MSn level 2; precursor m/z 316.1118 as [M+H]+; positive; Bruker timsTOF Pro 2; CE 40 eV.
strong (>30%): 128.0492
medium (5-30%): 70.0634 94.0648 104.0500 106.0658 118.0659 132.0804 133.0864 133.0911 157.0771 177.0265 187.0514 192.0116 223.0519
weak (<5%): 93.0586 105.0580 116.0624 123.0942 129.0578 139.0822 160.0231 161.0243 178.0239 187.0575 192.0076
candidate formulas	C11H20F2NO5P (-0.6 ppm), C16H17N3O2S (+1.2 ppm), C17H18NO3P (+6.6 ppm), C9H17F3N5O2P (-8.5 ppm); 47 CHNOPSFCl formulas within 10 ppm
formula	C16H17N3O2S
fragments	192.0116 C9H6NO2S+; 129.0578 C9H7N+; 128.0492 C9H6N+; 106.0658 C7H8N+; 105.0580 C7H7N+; 104.0500 C7H6N+; 94.0648 C6H8N+
groups	nitrile; sulfonamide; benzene ring; pyridine
name	N-(1-cyano-1-cyclopropylethyl)-N-methylquinoline-8-sulfonamide
smiles	CN(C(C)(C#N)C1CC1)S(=O)(=O)c1cccc2cccnc12
